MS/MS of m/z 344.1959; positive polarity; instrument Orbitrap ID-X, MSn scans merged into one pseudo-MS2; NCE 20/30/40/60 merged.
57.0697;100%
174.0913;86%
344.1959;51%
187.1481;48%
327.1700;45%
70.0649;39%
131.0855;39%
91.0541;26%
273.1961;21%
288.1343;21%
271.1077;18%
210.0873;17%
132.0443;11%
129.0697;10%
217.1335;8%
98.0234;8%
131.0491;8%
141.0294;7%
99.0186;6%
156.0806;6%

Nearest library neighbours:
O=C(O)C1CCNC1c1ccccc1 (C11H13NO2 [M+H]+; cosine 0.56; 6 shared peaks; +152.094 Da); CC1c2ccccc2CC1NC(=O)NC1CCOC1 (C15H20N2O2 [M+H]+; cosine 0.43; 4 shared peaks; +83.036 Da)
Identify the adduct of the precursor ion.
[M+H]+
Top-ranked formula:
C19H25N3O3
Fragment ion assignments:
327.1700 C19H23N2O3+; 187.1481 C14H19+; 174.0913 C11H12NO+; 70.0649 C4H8N+; 57.0697 C4H9+
Which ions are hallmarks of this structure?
91.0541 = benzyl/tropylium, 70.0649 = pyrrolinium (proline/pyrrolidine immonium), 57.0697 = butyl cation
Structure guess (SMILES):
CC(C)(C)c1ccc(C2CCCN2C(=O)CC2NC(=O)NC2=O)cc1
